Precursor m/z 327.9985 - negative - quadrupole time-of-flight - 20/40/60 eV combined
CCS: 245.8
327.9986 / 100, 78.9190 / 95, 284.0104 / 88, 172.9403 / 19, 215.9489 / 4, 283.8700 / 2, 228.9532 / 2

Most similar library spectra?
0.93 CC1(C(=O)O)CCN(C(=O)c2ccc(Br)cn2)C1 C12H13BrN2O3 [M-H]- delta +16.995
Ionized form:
[M-H]-
Based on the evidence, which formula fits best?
C13H13BrFNO3
Elemental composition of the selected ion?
C13H12BrFNO3-
Unsaturation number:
7
Which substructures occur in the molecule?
carboxylic acid; amide; benzene ring; pyrrolidine; aryl fluoride; aryl bromide
Tentative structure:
CC1(C(=O)O)CCN(C(=O)c2cc(F)cc(Br)c2)C1
